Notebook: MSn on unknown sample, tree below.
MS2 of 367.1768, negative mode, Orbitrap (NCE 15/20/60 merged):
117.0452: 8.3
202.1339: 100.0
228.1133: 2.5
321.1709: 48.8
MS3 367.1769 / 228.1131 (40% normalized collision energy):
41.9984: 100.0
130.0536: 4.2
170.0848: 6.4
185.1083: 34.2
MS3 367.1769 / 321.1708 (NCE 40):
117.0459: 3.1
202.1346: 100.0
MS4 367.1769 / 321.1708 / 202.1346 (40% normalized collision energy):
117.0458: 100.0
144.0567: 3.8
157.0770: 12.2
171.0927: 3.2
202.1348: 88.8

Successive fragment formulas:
C20H23N4O3-, minus C7H9NO2 gives C13H14N3O-
C20H23N4O3-, minus CH2O2 gives C19H21N4O-, minus C7H5NO gives C12H16N3-
What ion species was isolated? [M+HCOO]-. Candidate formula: C19H22N4O. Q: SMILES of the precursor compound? CCC(C)C(NC(=O)Nc1ccccc1)c1nc2ccccc2[nH]1.
